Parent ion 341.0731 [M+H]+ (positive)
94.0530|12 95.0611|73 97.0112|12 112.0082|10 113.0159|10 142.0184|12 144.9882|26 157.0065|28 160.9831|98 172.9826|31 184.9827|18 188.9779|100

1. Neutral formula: C15H17ClN2O3S
2. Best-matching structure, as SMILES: c1(Cl)cc(S(=O)(=O)Nc2ccccn2)c(OCCC)cc1C
3. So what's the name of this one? 5-chloro-4-methyl-2-propoxy-N-(pyridin-2-yl)benzene-1-sulfonamide
4. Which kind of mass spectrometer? Bruker timsTOF Pro 2
5. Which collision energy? 40 eV
6. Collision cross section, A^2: 176.3
